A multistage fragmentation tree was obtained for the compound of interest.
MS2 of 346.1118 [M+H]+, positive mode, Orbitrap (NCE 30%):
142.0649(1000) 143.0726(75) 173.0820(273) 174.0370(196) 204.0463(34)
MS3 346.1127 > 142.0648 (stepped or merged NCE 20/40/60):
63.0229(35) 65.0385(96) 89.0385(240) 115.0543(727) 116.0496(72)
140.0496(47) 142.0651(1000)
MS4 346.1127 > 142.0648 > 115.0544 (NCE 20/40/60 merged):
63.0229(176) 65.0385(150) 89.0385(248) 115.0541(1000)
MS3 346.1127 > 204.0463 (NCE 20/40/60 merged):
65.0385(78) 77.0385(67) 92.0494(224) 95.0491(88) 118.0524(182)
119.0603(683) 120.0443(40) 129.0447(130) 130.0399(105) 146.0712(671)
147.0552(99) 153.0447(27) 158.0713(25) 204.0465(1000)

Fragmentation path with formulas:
C19H16N5S+ -(C9H8N4S)-> C10H8N+ -(CHN)-> C9H7+
C19H16N5S+ -(C10H8N)-> C9H8N4S+
What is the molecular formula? C19H15N5S
Tentative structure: Cn1c2ccccc2n2c(SCc3cnc4ccccc4c3)nnc12
